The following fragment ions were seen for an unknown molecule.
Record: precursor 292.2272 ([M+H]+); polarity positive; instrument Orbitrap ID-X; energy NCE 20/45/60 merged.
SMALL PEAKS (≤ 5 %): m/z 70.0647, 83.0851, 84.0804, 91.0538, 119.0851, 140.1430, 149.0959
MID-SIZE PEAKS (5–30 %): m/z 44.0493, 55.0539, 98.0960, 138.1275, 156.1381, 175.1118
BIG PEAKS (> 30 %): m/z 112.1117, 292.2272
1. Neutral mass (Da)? 291.2198
2. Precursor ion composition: C18H30NO2+
3. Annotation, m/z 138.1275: C9H16N+
4. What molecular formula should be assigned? C18H29NO2
5. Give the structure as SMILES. Cc1cc(C)c(C)c(OCC(O)CN2CCCCC2C)c1
